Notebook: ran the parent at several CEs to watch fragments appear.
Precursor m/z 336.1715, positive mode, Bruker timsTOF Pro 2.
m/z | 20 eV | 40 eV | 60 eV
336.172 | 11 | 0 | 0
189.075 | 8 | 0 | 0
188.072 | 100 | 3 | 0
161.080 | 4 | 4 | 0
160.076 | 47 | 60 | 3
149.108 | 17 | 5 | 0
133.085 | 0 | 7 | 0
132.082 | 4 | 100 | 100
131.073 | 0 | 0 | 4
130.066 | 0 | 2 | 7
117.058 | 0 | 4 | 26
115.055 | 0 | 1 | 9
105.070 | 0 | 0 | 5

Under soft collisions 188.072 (C11H10NO2+) leads; under hard collisions 132.082 (C9H10N+) leads.
Question: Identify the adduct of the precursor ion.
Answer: [M+H]+
Question: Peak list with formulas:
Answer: 188.072 C11H10NO2+, 160.076 C10H10NO+, 149.108 C9H13N2+, 132.082 C9H10N+, 117.058 C8H7N+
Question: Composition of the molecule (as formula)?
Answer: C20H21N3O2
Question: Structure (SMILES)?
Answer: O=C1CCc2ccccc2N1CC(=O)N1CCCC1c1cccnc1
